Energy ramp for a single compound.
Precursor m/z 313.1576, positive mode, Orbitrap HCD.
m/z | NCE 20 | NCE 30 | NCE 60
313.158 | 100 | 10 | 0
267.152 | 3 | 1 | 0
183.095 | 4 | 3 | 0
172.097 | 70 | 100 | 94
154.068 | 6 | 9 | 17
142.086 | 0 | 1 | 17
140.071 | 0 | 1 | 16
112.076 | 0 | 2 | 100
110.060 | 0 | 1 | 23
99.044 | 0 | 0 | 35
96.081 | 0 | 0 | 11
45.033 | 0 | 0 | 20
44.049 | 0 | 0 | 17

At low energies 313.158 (C15H25N2O3S+) dominates the spectrum; 112.076 (C6H10NO+) does so at high energies.
adduct: [M+H]+
fragments: 172.097 C8H14NO3+, 154.068 C8H12NS+, 142.086 C7H12NO2+, 140.071 C7H10NO2+, 112.076 C6H10NO+, 110.060 C6H8NO+, 99.044 C5H7O2+, 96.081 C6H10N+
formula: C15H24N2O3S
smiles: COC1(C(=O)O)CCN(Cc2nc(C(C)(C)C)cs2)CC1
